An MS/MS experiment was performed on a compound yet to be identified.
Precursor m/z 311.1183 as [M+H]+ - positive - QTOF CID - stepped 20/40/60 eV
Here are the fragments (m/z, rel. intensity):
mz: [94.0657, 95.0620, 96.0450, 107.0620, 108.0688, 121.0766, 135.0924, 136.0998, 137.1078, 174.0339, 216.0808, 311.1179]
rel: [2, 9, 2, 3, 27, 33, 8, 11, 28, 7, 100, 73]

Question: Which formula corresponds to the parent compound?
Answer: C13H18N4O3S
Question: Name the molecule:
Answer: 2-methyl-N-[(5-methyl-1,2-oxazol-4-yl)methyl]-4,5,6,7-tetrahydro-2H-indazole-3-sulfonamide
Question: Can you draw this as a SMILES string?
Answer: n1(C)nc2c(c1S(=O)(=O)NCc1cnoc1C)CCCC2
